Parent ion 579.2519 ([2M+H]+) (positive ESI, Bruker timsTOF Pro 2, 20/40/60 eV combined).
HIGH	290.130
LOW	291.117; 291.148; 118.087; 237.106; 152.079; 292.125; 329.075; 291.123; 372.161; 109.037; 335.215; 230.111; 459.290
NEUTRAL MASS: 289.1227
FORMULA: C15H16FN3O2
GROUPS: benzene ring, morpholine, pyrimidine, aryl fluoride
SMILES: c1ccc(F)c(C2CN(c3cc(O)nc(C)n3)CCO2)c1
